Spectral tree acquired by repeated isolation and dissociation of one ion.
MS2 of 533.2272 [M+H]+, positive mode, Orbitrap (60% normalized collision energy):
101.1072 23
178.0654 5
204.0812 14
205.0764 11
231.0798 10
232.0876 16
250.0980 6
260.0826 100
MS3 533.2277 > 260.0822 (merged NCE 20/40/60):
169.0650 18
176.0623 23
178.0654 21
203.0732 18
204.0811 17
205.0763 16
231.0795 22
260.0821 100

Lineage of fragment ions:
C29H28F3N6O+ -(C13H18F3N3)-> C16H10N3O+
Q: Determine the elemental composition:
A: C29H27F3N6O
Q: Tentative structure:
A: Cc1ccc(C(=O)Nc2ccc(CN3CCN(C)CC3)c(C(F)(F)F)c2)cc1C#Cc1cnc2[nH]ncc2c1
